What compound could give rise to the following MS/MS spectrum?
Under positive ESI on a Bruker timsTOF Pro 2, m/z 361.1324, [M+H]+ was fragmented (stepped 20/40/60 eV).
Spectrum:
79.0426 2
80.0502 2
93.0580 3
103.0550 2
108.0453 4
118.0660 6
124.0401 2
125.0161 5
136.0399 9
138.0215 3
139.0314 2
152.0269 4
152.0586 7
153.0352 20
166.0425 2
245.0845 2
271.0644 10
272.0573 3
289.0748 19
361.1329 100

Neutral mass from [M+H]+: 361.1324 - 1.0073 = 360.1251 Da.
Mass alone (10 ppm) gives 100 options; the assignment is C19H21ClN2O3, error +2.9 ppm, RDBE 10.
Fragments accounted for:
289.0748 C15H14ClN2O2+, loss of C4H8O
271.0644 C15H12ClN2O+, loss of C4H10O2
152.0586 C7H8N2O2+, loss of C12H14ClO
136.0399 C7H6NO2+, loss of C12H16ClNO
125.0161 C7H6Cl+, loss of C12H16N2O3; chlorobenzyl
118.0660 C8H8N+, loss of C11H14ClNO3
108.0453 C6H6NO+, loss of C13H16ClNO2
Formula C19H21ClN2O3 - structure CC1(C)COC(c2cccc(Cl)c2)CN1Cc1ncccc1C(=O)O.
